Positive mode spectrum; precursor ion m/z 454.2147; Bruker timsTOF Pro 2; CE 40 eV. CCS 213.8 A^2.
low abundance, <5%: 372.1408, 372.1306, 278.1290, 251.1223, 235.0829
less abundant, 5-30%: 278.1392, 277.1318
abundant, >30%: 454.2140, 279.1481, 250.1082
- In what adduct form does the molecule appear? [M+Na]+
- Possible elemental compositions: C13H34FN9O2S2 (-1.4 ppm), C17H32F3N3O6 (+2.7 ppm), C23H33N3O3S (+2.8 ppm); 101 CHNOPSFCl formulas within 10 ppm
- Predicted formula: C23H33N3O3S
- Connectivity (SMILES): CN(C1CCCCC1)S(=O)(=O)N1CCCC1c1nc(-c2ccccc2)c(C(C)C)o1
